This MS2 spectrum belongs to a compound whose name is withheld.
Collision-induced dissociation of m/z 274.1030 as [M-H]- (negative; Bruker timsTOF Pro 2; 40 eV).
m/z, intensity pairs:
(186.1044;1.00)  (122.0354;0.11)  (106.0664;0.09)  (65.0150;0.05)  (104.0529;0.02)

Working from [M-H]-: M = 274.1030 + 1.0073 = 275.1103 Da.
Within 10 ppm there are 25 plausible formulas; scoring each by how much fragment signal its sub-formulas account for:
C11H18FN3O2S -0.4 ppm, 100%
C14H17N3OS +3.8 ppm, 100%
C11H15F2N3O3 +7.7 ppm, 100%
C7H14FN9S +9.4 ppm, 100%
No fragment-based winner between C14H17N3OS and C11H15F2N3O3; C14H17N3OS is assigned (+3.8 ppm, RDBE 8).
Major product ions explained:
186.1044 C11H12N3-, loss of C3H4OS
122.0354 C5H4N3O-, loss of C9H12S
Fragment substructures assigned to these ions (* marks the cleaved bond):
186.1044 *Nc1cc(C)nn1-c1ccc(C)cc1
122.0354 *C(=O)Nc1cc(C)nn1*
The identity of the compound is CSCC(=O)Nc1cc(C)nn1-c1ccc(C)cc1, formula C14H17N3OS.
